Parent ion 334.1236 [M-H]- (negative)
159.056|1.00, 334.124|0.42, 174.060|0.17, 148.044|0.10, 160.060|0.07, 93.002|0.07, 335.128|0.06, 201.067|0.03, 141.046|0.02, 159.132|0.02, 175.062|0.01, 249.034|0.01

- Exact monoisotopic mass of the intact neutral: 335.1304
- Candidate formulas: C16H21N3O3S (+1.5 ppm), C13H22FN3O4S (-1.9 ppm), C8H20ClF2N7O3 (+7.3 ppm); 58 CHNOPSFCl formulas within 10 ppm
- What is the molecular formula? C16H21N3O3S
- Can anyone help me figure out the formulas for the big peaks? 174.060 C7H12NO2S-, 159.056 C9H7N2O-, 148.044 C5H10NO2S-, 93.002 C2H5O2S-
- What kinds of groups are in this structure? amide; sulfonamide; benzene ring; indole
- Which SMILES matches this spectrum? O=C(NCCS(=O)(=O)NCC1CCC1)c1cccc2cc[nH]c12
- MS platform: Bruker timsTOF Pro 2
- Which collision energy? 20 eV
- Collision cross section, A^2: 170.7
